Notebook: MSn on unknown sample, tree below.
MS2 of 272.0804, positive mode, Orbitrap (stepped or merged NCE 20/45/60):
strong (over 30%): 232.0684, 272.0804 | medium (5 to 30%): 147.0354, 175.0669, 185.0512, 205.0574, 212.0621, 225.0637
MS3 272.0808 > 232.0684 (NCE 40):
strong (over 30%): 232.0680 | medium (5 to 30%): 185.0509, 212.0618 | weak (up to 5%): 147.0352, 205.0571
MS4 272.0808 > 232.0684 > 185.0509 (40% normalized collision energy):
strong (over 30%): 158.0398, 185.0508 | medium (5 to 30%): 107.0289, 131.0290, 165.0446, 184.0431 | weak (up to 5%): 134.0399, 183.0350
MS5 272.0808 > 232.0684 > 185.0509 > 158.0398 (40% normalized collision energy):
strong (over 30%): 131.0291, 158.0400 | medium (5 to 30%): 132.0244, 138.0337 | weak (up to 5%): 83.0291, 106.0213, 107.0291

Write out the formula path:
C12H10F4N3+ -(F2H2)-> C12H8F2N3+ -(CH2FN)-> C11H6FN2+ -(CHN)-> C10H5FN+
Adduct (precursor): [M+H]+. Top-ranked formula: C12H9F4N3. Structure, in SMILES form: Fc1ccc2ncnc(NC3CC3C(F)(F)F)c2c1.
